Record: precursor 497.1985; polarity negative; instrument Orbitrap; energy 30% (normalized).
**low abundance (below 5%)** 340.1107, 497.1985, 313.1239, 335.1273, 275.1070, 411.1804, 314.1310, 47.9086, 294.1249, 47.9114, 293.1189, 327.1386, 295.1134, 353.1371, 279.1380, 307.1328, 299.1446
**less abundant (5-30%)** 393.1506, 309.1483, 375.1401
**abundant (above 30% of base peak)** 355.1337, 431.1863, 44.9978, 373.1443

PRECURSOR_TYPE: [M+HCOO]-. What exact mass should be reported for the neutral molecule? 452.2010. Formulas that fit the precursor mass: C23H34ClN2O3P (+1.6 ppm), C24H30F2O6 (-1.7 ppm), C15H32N8O4S2 (+3.3 ppm); 97 CHNOPSFCl formulas within 5 ppm. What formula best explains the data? C24H30F2O6. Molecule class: Hydroxysteroids. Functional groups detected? ketone; alcohol; steroid-type tetracycle. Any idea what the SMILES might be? C1(O)CC2(C)C(CC3OC(C)(C)OC32C(=O)CO)C2CC(F)C3=CC(=O)C=CC3(C)C12F. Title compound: Fluocinolone acetonide.
